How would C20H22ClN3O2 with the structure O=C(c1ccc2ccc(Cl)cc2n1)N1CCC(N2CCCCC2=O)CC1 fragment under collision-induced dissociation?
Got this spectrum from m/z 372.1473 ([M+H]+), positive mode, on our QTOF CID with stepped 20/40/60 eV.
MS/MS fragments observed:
strong (>30%): 162.0114 372.1491
medium (5-30%): 273.0797 219.0327 190.0060
weak (<5%): 180.0220 127.0423 165.1392 138.0922
